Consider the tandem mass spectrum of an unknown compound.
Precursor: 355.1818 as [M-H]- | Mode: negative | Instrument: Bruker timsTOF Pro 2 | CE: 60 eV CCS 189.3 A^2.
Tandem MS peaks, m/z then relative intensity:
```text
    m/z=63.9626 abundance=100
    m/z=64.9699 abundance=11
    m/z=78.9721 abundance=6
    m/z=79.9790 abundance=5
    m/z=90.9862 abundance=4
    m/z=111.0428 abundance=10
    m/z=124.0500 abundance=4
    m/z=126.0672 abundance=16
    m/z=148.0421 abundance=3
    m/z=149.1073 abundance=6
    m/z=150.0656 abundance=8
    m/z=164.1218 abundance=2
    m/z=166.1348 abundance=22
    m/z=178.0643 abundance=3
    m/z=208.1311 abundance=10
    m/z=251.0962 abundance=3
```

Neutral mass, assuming [M-H]-: 355.1818 + 1.0073 = 356.1891 Da.
10 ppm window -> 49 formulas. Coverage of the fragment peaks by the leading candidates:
C13H29FN4O4S -0.8 ppm, 88%
C14H33N2O4PS -2.2 ppm, 92%
C16H28N4O3S +2.4 ppm, 97%
C10H29N8O2PS +5.3 ppm, 93%
Record: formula C16H28N4O3S; mass accuracy +2.4 ppm; RDBE 5; chosen by fragment support.
Fragment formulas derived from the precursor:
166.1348 C9H16N3-, loss of C7H11NO3S
150.0656 C7H8N3O-, loss of C9H19NO2S
126.0672 C5H8N3O-, loss of C11H19NO2S
124.0500 C5H6N3O-, loss of C11H21NO2S
90.9862 C2H3O2S-, loss of C14H24N4O
78.9721 HNO2S-, loss of C16H26N3O
64.9699 HO2S-, loss of C16H26N4O
63.9626 O2S-, loss of C16H27N4O
Confirmed: O=S(=O)(CC1CCC1)NC1CCCCC1Cc1nn(C)c(=O)n1C (C16H28N4O3S).
